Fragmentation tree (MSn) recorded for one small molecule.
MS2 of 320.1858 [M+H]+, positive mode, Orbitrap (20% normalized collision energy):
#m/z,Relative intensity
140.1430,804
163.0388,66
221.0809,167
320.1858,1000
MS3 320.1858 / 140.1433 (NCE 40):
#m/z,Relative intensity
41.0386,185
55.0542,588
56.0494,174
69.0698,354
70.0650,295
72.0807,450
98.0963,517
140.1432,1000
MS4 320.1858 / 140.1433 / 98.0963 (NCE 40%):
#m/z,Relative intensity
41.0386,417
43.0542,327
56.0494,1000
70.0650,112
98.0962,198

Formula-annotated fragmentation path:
C18H26NO4+, minus C9H8O4 gives C9H18N+, minus C3H6 gives C6H12N+
1. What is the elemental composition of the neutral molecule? C18H25NO4
2. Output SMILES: CC1CCN(CC(C)OC(=O)c2ccc3c(c2)OCCO3)CC1
3. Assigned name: 1-(4-methylpiperidin-1-yl)propan-2-yl 2,3-dihydro-1,4-benzodioxine-6-carboxylate
